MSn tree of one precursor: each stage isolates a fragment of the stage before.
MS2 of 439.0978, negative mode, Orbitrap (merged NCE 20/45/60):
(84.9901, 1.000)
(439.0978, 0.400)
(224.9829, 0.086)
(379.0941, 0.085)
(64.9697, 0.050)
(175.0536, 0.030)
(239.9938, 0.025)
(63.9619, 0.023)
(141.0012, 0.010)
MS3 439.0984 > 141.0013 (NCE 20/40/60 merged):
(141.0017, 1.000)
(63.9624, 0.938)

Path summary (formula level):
C17H22F3N2O4S2- -(C11H17F3N2O2S)-> C6H5O2S-
adduct	[M-H]-
formula	C17H23F3N2O4S2
smiles	O=S(=O)(NCC1(N2CCSCC2)CCOCC1)c1ccccc1OC(F)(F)F
